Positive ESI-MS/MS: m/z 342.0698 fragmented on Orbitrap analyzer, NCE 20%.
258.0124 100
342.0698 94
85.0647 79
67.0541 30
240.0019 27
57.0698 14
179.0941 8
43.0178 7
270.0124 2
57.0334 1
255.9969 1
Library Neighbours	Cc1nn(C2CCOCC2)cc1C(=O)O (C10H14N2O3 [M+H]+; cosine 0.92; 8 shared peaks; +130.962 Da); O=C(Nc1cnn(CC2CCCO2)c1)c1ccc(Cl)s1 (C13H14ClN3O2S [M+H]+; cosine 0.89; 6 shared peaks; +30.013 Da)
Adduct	[M+H]+
Formula	C15H20BrNO3
Diagnostic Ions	57.0698 = butyl cation
Groups	carboxylic acid, aniline nitrogen, benzene ring, aryl bromide
Smiles	CCN(c1cc(Br)cc(C(=O)O)c1C)C1CCOCC1
